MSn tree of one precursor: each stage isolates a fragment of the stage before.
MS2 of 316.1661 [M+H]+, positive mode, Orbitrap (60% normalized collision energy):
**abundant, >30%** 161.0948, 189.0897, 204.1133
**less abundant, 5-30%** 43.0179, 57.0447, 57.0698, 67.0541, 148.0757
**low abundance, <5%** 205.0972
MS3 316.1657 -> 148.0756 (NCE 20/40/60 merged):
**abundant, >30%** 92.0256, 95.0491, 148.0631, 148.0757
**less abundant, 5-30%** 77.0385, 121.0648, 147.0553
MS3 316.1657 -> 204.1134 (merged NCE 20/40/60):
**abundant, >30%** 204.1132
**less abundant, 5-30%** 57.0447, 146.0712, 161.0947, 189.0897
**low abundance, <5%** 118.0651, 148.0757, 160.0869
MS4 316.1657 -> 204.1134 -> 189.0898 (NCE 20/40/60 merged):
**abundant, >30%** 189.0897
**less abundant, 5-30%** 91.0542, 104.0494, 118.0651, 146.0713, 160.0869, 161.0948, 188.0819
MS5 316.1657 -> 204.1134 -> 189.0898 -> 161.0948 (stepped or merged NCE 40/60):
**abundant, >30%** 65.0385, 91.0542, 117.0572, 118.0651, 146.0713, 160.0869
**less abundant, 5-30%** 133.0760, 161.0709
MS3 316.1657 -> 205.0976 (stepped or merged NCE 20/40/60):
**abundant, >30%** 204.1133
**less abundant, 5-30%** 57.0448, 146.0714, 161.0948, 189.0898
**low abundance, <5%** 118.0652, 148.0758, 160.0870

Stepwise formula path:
C17H22N3O3+ -(C6H8O2)-> C11H14N3O+ -(CH3)-> C10H11N3O+ -(CO)-> C9H11N3+
Give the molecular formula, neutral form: C17H21N3O3. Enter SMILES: COc1cccc(-c2cc(NC(=O)C3CCOCC3)n(C)n2)c1.
